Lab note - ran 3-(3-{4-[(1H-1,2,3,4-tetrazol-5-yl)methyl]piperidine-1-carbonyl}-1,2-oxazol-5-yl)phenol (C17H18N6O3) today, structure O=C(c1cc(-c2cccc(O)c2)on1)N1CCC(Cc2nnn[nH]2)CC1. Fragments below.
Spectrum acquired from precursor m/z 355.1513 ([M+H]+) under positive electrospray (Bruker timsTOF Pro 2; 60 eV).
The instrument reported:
65.039 82 C5H5+
77.038 369 C6H5+
78.033 49 C5H4N+
79.054 116 C6H7+
80.049 183 C5H6N+
81.069 37 C6H9+
82.065 342 C5H8N+
91.054 57
93.034 502 C6H5O+
104.050 314 C7H6N+
105.034 83 C7H5O+
107.049 148 C7H7O+
121.029 999
132.045 347 C8H6NO+
143.036 59
188.035 382 C10H6NO3+
Ion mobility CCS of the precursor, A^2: 190.6
